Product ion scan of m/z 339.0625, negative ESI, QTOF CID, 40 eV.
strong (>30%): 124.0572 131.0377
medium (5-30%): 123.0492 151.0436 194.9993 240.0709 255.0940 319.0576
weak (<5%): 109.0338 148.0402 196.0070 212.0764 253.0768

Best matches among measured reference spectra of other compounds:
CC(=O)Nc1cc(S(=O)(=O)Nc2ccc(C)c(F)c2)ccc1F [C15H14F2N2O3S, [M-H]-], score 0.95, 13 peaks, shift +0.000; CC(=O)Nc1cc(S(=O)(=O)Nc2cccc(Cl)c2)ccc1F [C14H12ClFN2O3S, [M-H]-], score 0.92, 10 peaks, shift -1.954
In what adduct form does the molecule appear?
[M-H]-
Mass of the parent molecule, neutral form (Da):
340.0693
Candidate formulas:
C15H14F2N2O3S (+1.3 ppm), C17H12F4O3 (-7.3 ppm), C12H18FO8P (-7.5 ppm); 116 CHNOPSFCl formulas within 10 ppm
Which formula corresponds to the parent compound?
C15H14F2N2O3S
From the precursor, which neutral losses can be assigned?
FH (hydrogen fluoride) to 319.0576
Proposed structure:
CC(=O)Nc1cc(S(=O)(=O)Nc2ccc(F)c(C)c2)ccc1F
